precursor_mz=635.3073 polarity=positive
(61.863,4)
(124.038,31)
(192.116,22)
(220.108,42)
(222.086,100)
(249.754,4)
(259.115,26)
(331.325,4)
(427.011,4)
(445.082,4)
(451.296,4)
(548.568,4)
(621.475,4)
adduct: [2M+H]+
neutral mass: 317.1488
formula: C15H19N5O3
smiles: Cc1conc1NC(=O)C1CC(=O)N(C)C1c1cnn(C)c1C
name: (2S,3S)-2-(1,5-dimethyl-1H-pyrazol-4-yl)-1-methyl-N-(4-methyl-1,2-oxazol-3-yl)-5-oxopyrrolidine-3-carboxamide
instrument: Bruker timsTOF Pro 2
collision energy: 40 eV
ccs: 254.1
